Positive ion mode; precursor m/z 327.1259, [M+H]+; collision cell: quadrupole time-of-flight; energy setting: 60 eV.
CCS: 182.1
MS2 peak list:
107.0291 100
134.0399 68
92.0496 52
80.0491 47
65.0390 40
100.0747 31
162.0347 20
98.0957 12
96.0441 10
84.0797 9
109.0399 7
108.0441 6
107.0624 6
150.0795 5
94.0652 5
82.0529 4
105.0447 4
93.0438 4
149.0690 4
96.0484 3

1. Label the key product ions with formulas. 162.0347 C9H5FNO+, 134.0399 C8H5FN+, 109.0399 C5H5N2O+
2. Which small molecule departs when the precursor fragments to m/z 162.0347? C8H11N3O
3. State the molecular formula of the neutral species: C17H15FN4O2
4. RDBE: 12
5. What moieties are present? amide; benzene ring; indole; pyrimidine; aryl fluoride
6. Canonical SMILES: Cn1cnc2c(c1=O)CCN(C(=O)c1cc3cc(F)ccc3[nH]1)C2
